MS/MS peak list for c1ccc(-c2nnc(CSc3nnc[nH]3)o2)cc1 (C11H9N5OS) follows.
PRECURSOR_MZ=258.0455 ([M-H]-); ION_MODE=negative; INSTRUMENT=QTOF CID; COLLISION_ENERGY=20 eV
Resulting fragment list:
98.9890/100|99.9970/31 "C2H2N3S-"|110.9896/13|124.9930/2|138.0009/59|258.0451/45 "C11H8N5OS-"
